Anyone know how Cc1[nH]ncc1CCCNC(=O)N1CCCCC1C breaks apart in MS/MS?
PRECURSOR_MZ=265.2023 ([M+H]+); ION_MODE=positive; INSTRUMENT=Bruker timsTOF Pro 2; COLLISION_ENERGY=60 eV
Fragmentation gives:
80.051 0.06; 82.066 0.04; 83.087 0.12; 95.061 1.00; 98.098 0.18; 100.113 0.37; 109.077 0.05; 123.092 0.03
